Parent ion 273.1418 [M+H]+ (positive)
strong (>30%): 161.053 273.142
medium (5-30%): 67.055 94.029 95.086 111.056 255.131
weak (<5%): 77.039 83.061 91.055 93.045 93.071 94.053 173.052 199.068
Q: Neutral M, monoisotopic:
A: 272.1336
Q: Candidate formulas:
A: C10H19F3N2O3 (-0.9 ppm), C13H18F2N2O2 (+3.3 ppm), C10H22F2N2O2S (-9.1 ppm); 19 CHNOPSFCl formulas within 10 ppm
Q: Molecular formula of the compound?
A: C13H18F2N2O2
Q: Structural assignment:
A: N(c1ccc(OC(F)F)cn1)C1CCCC1(C)CO
Q: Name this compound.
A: (2-{[5-(difluoromethoxy)pyridin-2-yl]amino}-1-methylcyclopentyl)methanol
Q: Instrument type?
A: Bruker timsTOF Pro 2
Q: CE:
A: 20/40/60 eV combined
